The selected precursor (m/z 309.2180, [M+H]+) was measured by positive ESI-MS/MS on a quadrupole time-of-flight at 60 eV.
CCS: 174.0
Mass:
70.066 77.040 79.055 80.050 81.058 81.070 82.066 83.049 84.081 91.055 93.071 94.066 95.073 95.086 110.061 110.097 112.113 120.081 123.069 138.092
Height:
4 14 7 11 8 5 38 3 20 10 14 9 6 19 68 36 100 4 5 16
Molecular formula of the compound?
C17H28N2O3
What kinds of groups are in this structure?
amide; methoxy
Structure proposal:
CCc1noc(CC)c1CC(=O)N1CCCCC(COC)C1
